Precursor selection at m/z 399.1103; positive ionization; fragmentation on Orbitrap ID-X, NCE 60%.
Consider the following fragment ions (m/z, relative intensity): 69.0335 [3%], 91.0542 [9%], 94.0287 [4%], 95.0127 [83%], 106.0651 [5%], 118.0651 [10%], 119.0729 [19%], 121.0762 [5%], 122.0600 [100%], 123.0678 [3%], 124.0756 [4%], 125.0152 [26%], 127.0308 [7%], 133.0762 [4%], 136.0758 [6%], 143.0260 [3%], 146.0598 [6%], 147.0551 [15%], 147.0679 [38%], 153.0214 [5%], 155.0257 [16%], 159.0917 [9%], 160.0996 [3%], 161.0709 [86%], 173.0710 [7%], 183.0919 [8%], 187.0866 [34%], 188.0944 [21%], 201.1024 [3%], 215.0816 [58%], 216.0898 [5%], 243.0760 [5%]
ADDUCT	[M+H]+
FORMULA	C21H19ClN2O4
GROUPS	amide, benzene ring, furan, aryl chloride
SMILES	Cc1ccc(NC(=O)c2ccco2)cc1NC(=O)COc1ccc(Cl)cc1C
